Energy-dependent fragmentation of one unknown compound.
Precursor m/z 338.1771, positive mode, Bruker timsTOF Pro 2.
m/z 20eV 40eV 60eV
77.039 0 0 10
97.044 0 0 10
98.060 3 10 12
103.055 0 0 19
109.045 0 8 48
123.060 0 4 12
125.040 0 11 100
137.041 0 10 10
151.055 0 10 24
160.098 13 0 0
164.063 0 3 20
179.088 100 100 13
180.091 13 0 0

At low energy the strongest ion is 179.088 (C11H12FO+), but at high energy 125.040 (C7H6FO+) outgrows it.
Q: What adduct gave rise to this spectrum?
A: [M+H]+
Q: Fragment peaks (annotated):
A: 179.088 C11H12FO+; 164.063 C10H9FO+; 160.098 C7H14NO3+; 151.055 C9H8FO+; 125.040 C7H6FO+; 123.060 C8H8F+; 109.045 C7H6F+; 103.055 C8H7+
Q: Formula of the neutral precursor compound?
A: C18H24FNO4
Q: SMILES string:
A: COC1(C(=O)NC2CC(C)(C)Oc3cc(F)ccc32)CCOCC1
